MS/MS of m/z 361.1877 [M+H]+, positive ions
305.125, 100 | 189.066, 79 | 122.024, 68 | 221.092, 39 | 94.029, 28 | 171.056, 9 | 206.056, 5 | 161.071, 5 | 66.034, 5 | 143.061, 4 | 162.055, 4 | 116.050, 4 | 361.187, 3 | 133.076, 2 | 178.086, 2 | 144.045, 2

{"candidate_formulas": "C18H24N4O4 (+1.9 ppm), C17H29ClN2O4 (-3.2 ppm), C17H28O8 (+5.6 ppm), C9H23F3N10S (+6.7 ppm); 58 CHNOPSFCl formulas within 10 ppm", "formula": "C18H24N4O4", "fragments": "305.125 C14H17N4O4+; 221.092 C11H13N2O3+; 189.066 C10H9N2O2+; 122.024 C6H4NO2+; 94.029 C5H4NO+", "groups": "amide; methoxy; pyridine; pyrrolidine", "smiles": "CCC(C)Oc1cc(C(=O)N2CC(OC)CC2c2nnc(C)o2)ccn1", "name": "2-(butan-2-yloxy)-4-[(2R,4S)-4-methoxy-2-(5-methyl-1,3,4-oxadiazol-2-yl)pyrrolidine-1-carbonyl]pyridine", "instrument": "Bruker timsTOF Pro 2", "collision_energy": "20/40/60 eV combined", "ccs": "186.8"}
